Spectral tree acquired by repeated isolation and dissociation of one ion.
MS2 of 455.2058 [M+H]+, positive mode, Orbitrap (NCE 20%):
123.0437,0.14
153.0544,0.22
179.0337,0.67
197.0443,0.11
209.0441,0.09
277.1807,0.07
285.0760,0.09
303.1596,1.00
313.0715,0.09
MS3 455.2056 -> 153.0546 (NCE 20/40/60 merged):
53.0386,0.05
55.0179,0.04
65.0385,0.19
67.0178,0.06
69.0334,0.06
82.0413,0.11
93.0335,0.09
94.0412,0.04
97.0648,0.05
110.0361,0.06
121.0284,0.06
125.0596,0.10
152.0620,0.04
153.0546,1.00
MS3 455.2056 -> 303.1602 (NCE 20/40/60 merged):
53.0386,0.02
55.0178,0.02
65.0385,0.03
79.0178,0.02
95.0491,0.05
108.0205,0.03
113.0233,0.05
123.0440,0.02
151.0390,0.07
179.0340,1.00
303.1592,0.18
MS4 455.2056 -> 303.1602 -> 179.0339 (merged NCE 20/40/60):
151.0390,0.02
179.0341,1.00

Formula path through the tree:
C26H31O7+ -(C18H22O4)-> C8H9O3+
C26H31O7+ -(C8H8O3)-> C18H23O4+ -(C9H16)-> C9H7O4+
1. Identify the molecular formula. C26H30O7
2. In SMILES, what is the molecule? Oc1cc(O)ccc1C1Oc2c(CC(CC=C(C)C)C(=C)C)c(O)cc(OC)c2C(=O)C1O
3. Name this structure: Kushenol I
